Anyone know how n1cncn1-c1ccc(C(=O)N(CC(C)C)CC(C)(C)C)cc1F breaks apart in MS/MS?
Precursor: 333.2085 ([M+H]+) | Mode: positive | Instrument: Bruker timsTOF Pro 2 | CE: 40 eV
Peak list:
major, over 30%: 163.055 / 333.209
moderate, 5 to 30%: 86.097 / 190.042 / 207.068 / 219.068 / 263.131 / 277.146
minor, up to 5%: 137.052 / 177.070 / 192.057
CCS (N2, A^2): 193.5
